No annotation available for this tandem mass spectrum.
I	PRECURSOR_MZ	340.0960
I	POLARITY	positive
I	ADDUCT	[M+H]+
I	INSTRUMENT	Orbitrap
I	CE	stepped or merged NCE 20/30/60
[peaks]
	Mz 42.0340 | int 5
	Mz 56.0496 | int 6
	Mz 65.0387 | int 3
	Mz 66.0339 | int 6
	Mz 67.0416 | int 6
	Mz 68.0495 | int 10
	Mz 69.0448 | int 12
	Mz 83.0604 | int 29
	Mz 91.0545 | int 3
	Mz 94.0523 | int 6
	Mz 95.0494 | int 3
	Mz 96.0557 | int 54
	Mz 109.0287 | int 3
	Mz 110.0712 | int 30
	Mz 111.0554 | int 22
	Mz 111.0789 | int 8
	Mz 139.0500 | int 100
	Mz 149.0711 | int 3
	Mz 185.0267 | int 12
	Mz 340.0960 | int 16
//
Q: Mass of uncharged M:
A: 339.0889
Q: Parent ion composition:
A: C14H18N3O5S+
Q: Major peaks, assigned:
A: 139.0500 C6H7N2O2+; 111.0554 C5H7N2O+; 110.0712 C5H8N3+; 96.0557 C4H6N3+; 83.0604 C4H7N2+
Q: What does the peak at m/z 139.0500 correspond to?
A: C6H7N2O2+
Q: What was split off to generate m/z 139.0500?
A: C8H11NO3S
Q: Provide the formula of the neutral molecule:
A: C14H17N3O5S
Q: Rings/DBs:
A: 8
Q: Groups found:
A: carboxylic acid; sulfonamide; benzene ring; pyrazole
Q: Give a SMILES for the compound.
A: CCOc1ccc(S(=O)(=O)NC(C(=O)O)c2cnn(C)c2)cc1
